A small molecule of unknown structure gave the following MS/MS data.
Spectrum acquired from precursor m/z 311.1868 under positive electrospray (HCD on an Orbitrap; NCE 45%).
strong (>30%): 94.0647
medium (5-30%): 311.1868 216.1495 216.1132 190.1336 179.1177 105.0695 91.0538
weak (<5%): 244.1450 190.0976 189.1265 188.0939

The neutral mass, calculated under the [M+H]+ assumption, is 311.1868 - 1.0073 = 310.1795 Da.
Mass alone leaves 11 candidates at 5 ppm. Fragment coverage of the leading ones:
C18H22N4O +0.5 ppm, 100%
C8H20F2N10O +1.8 ppm, 85%
C15H23FN4O2 -3.2 ppm, 87%
C13H22F4N4 +4.7 ppm, 46%
C16H27N2O2P -4.8 ppm, 68%
C18H22N4O explains the most fragment signal, so it is taken as the formula (+0.5 ppm, 10 rings plus double bonds).
Peak-by-peak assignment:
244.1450 C14H18N3O+, loss of C4H5N
216.1495 C13H18N3+, loss of C5H5NO
216.1132 C12H14N3O+, loss of C6H9N
190.1336 C11H16N3+, loss of C7H7NO
94.0647 C6H8N+, loss of C12H15N3O
Fragment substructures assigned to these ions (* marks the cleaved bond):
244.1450 *C(C)C(=O)Nc1ccc2nc(CC(C)C)[nH]c2c1
216.1132 *C(=O)Nc1ccc2nc(CC(C)C)[nH]c2c1
190.1336 *Nc1ccc2nc(CC(C)C)[nH]c2c1
94.0647 *C(C)n1cccc1
Record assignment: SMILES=CC(C)Cc1nc2ccc(NC(=O)C(C)n3cccc3)cc2[nH]1; formula=C18H22N4O
